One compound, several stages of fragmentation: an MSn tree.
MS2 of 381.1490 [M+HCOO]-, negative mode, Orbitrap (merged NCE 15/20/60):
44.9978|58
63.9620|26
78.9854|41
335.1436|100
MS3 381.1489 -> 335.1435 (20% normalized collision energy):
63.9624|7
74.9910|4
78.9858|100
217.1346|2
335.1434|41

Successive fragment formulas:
C18H25N2O5S- -(CH2O2)-> C17H23N2O3S-
Formula: C17H24N2O3S. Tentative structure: O=C(NC1CCS(=O)(=O)C1)N1CCC(Cc2ccccc2)CC1.
